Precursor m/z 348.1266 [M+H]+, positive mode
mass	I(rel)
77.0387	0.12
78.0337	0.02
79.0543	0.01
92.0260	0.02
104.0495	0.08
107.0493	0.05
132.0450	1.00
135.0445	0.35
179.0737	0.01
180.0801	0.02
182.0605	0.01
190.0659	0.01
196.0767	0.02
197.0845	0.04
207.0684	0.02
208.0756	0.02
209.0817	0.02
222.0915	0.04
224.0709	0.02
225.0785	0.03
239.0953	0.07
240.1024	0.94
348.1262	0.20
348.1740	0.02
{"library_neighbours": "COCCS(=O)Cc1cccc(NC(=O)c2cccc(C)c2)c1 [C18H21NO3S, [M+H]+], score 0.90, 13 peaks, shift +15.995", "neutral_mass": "347.1191", "candidate_formulas": "C18H21NO4S (+0.6 ppm), C11H16ClF2N9 (+2.3 ppm), C15H20ClF2N3O2 (-5.4 ppm), C9H20F3N7S2 (+5.6 ppm), C10H20ClF2N5O4 (+6.2 ppm); 70 CHNOPSFCl formulas within 10 ppm", "formula": "C18H21NO4S", "fragments": "240.1024 C15H14NO2+, 135.0445 C8H7O2+, 132.0450 C8H6NO+", "diagnostic_ions": "135.0445 = methylenedioxybenzyl or methoxybenzoyl; 77.0387 = phenyl", "rdbe": "9", "smiles": "c1(C(=O)Nc2cccc(CS(=O)(=O)C(C)C)c2)ccc(OC)cc1", "instrument": "Bruker timsTOF Pro 2", "collision_energy": "20/40/60 eV combined", "ccs": "183.2"}
